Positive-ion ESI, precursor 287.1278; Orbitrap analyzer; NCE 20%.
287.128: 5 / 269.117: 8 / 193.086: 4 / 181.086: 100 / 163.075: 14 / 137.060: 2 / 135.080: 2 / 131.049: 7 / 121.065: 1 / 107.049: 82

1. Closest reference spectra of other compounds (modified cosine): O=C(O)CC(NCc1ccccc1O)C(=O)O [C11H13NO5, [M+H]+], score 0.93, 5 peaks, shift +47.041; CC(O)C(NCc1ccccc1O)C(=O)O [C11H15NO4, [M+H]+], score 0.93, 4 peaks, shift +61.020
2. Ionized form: [M+H]+
3. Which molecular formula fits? C17H18O4
4. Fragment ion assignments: 269.117 C17H17O3+, 181.086 C10H13O3+, 163.075 C10H11O2+, 131.049 C9H7O+, 107.049 C7H7O+
5. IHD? 9
6. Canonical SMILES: COc1cccc(OC)c1C(=O)CCc1ccc(O)cc1
